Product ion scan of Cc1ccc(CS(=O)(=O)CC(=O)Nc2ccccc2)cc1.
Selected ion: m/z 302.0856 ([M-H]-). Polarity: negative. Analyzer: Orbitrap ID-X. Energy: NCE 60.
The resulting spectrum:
59.9670(2) 60.9748(8) 63.9618(100)
77.9775(12) 79.9568(15) 92.0499(3)
103.9567(9) 132.0447(13)
